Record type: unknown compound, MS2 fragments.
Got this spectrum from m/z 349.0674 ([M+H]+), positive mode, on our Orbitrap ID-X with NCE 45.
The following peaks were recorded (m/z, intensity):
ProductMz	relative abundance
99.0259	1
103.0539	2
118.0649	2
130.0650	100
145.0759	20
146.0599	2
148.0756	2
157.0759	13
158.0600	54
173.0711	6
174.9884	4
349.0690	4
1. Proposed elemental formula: C16H16N2O3S2
2. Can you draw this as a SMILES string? CCc1ccc(S(=O)(=O)NCc2cccnc2-c2ccco2)s1
